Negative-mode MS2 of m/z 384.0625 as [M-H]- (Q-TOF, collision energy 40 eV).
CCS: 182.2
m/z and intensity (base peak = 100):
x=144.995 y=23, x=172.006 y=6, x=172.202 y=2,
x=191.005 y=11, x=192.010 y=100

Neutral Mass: 385.0708
Precursor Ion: C16H13F3N3O3S-
Fragments: 192.010 C7H5F3NS-
Formula: C16H14F3N3O3S
Rdbe: 10
Groups: amide; lactam; thioether; benzene ring; trifluoromethyl
Smiles: Cc1cc(CNC(=O)CC2Sc3ccc(C(F)(F)F)cc3NC2=O)no1
